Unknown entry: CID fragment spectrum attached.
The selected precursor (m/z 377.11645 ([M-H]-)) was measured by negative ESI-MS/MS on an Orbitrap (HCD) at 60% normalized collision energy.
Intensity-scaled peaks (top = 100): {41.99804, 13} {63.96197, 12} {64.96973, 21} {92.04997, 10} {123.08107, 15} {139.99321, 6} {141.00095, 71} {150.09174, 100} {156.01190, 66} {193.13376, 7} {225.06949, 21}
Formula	C18H22N2O5S
Smiles	CC1=C(C(=O)N2CCN(S(=O)(=O)c3ccc(C(=O)O)cc3)CC2)CCC1
